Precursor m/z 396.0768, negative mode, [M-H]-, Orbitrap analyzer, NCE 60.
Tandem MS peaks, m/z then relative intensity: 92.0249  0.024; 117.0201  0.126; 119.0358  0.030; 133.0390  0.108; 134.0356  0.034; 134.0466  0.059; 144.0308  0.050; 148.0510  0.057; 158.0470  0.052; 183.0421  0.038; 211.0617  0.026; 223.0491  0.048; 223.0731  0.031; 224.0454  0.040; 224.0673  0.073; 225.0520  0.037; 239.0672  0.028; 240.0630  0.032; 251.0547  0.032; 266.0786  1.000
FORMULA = C18H13ClFN7O
RDBE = 15
GROUPS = lactam; benzene ring; imidazole; pyrazole; pyrimidine; aryl fluoride; aryl chloride
SMILES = Cc1nn(-c2ncnc3nc[nH]c23)c2c1C(c1ccc(F)cc1Cl)CC(=O)N2
NAME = TM-N1324
